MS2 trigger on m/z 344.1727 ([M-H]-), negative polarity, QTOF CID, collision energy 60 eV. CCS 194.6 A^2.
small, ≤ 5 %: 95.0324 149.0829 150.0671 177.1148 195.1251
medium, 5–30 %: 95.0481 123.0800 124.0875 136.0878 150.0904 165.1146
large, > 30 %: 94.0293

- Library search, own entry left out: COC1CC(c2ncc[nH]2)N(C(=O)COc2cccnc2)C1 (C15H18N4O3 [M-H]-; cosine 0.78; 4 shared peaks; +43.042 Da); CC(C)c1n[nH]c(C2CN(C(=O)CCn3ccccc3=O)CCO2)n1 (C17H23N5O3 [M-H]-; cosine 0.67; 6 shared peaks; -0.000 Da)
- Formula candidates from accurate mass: C17H23N5O3 (-0.3 ppm), C13H27F3N3O2P (+2.0 ppm), C12H24ClN9O (+2.2 ppm), C11H28ClN5O5 (+6.0 ppm), C9H28ClN9OS (-7.6 ppm); 36 CHNOPSFCl formulas within 10 ppm
- Give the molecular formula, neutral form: C17H23N5O3
- Any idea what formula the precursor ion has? C17H22N5O3-
- Precursor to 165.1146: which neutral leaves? C9H9NO3
- Inferred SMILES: CCCc1n[nH]c(C2CN(C(=O)CCn3ccccc3=O)CCO2)n1
